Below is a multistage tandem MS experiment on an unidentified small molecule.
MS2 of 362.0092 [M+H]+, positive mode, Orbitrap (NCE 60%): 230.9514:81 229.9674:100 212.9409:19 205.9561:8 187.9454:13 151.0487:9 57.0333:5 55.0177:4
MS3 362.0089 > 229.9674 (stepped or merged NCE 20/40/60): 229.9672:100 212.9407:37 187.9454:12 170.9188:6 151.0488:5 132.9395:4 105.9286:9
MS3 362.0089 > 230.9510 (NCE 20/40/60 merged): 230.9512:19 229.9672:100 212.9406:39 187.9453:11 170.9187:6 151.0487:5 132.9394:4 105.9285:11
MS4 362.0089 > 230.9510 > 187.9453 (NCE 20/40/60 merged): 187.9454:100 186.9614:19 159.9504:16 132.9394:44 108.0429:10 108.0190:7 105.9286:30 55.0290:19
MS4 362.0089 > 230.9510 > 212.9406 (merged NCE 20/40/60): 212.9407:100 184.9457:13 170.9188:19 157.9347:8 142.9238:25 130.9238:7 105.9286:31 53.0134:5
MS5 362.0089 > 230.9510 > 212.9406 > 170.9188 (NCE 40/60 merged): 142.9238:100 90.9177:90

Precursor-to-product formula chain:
C10H13BrN5O5+ -(C5H8O4)-> C5H5BrN5O+
Formula	C10H12BrN5O5
Class	Nucleosides, nucleotides, and analogues > Purine nucleosides
Smiles	Nc1nc(=O)c2nc(Br)n(C3OC(CO)C(O)C3O)c2[nH]1
Name	8-Bromoguanosine
